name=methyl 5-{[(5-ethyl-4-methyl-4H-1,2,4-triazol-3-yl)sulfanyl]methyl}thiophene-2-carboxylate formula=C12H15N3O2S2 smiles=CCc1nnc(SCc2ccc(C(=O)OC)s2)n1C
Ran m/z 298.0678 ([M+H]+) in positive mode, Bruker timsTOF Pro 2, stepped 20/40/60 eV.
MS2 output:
84.0032:4[C4H4S+] 97.0110:5[C5H5S+] 99.0268:5[C5H7S+] 111.9982:6 127.0219:39[C6H7OS+] 129.0187:2 142.0441:6[C5H8N3S+] 143.0515:6 155.0170:100[C7H7O2S+] 157.0138:6 298.0680:6[C12H16N3O2S2+]
CCS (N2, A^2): 162.8
